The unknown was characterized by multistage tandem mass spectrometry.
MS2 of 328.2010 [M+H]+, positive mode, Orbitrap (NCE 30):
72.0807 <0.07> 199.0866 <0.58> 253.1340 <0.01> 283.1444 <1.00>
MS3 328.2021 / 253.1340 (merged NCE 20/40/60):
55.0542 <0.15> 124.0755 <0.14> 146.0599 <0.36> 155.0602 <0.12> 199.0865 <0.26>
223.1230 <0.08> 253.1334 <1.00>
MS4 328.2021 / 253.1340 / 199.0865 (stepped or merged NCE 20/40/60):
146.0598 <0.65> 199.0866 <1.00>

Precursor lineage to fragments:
C19H26N3O2+, minus C3H9NO gives C16H17N2O+, minus C4H6 gives C12H11N2O+
1. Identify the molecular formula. C19H25N3O2
2. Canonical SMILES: CN(C)CCN(C(=O)c1ccc2ccccc2n1)C1CCOCC1
3. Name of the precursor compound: N-[2-(dimethylamino)ethyl]-N-(oxan-4-yl)quinoline-2-carboxamide
